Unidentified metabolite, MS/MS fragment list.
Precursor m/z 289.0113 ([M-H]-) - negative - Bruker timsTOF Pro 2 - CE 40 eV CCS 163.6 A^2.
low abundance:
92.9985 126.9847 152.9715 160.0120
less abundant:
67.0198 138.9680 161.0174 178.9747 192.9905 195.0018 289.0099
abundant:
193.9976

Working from [M-H]-: M = 289.0113 + 1.0073 = 290.0186 Da.
Accurate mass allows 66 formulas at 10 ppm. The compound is C13H10N2O2S2 (+0.7 ppm, 10 rings plus double bonds).
Top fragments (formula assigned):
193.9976 C8H6N2S2-, loss of C5H3O2
192.9905 C8H5N2S2-, loss of C5H4O2
178.9747 C7H3N2S2-, loss of C6H6O2
161.0174 C8H5N2S-, loss of C5H4O2S
67.0198 C4H3O-, loss of C9H6N2OS2
Interpreted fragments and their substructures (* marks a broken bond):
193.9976 *Nc1sc(C)nc1-c1cccs1
192.9905 *Nc1sc(C)nc1-c1cccs1
178.9747 *Nc1sc(*)nc1-c1cccs1
67.0198 *c1ccco1
Identified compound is N-[2-methyl-4-(thiophen-2-yl)-1,3-thiazol-5-yl]furan-2-carboxamide; C13H10N2O2S2; N(C(=O)c1ccco1)c1sc(C)nc1-c1cccs1
